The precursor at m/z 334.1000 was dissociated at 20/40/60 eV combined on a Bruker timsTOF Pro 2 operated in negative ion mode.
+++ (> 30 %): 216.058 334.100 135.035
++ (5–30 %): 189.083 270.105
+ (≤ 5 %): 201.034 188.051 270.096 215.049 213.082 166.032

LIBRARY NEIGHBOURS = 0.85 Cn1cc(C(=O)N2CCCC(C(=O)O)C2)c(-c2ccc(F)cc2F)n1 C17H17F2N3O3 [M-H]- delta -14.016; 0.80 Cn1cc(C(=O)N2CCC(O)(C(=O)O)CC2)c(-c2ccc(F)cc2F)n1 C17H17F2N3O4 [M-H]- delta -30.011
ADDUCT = [M-H]-
FORMULA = C16H15F2N3O3
FRAGMENTS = 270.105 C15H13FN3O-; 216.058 C11H7FN3O-
GROUPS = carboxylic acid, amide, benzene ring, pyrrolidine, pyrazole, aryl fluoride
SMILES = Cn1cc(C(=O)N2CCC(C(=O)O)C2)c(-c2ccc(F)cc2F)n1
